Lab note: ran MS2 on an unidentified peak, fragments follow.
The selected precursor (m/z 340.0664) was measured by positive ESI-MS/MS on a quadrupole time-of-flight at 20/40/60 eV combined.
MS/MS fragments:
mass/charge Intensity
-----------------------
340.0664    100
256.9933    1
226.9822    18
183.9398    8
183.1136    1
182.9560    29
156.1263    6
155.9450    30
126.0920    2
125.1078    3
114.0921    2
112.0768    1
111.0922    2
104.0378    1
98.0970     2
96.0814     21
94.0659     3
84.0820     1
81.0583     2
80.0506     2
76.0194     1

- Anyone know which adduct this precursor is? [M+H]+
- Proposed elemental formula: C14H18BrN3O2
- functional_groups: amide, tertiary amine, pyridine, piperidine, morpholine, aryl bromide
- Suggested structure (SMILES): CN1CCC2OCCN(C(=O)c3ncccc3Br)C2C1
